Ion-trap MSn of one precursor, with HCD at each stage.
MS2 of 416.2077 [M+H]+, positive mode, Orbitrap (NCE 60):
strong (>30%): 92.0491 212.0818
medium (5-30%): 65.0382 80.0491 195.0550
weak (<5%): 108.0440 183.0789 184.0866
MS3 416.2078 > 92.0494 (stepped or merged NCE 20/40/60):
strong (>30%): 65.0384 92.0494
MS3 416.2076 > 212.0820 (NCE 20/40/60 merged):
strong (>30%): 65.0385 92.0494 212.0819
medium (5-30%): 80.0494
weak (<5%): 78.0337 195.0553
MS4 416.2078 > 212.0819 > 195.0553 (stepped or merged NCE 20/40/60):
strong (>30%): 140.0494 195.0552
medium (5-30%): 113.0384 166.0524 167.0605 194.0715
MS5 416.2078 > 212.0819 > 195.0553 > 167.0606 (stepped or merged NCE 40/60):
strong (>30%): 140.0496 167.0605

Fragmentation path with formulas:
C24H26N5O2+ -(C18H20N4O2)-> C6H6N+
C24H26N5O2+ -(C12H16N2O)-> C12H10N3O+ -(H3N)-> C12H7N2O+ -(CO)-> C11H7N2+
Elemental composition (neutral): C24H25N5O2
Annotated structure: CC(=O)N1CC(C)(C)c2ccc(NC(=O)c3cccnc3NCc3ccncc3)cc21
